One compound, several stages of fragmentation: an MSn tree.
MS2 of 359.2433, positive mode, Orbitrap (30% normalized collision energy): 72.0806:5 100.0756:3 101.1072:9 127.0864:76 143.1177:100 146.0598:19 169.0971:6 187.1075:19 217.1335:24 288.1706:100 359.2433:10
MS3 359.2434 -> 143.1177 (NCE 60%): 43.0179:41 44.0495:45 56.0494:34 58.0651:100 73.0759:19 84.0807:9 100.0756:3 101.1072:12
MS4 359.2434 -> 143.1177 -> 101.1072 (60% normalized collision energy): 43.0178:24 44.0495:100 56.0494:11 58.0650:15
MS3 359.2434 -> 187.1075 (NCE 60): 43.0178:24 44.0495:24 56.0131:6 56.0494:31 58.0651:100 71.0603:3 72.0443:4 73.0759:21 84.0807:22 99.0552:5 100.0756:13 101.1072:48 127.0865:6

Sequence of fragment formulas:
C20H31N4O2+ -(C13H16N2O)-> C7H15N2O+ -(C2H2O)-> C5H13N2+
Q: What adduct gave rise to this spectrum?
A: [M+H]+
Q: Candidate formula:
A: C20H30N4O2
Q: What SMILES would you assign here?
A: c1cccc(C(CNC(=O)N2CCCN(C(C)=O)CC2)N2CCCC2)c1
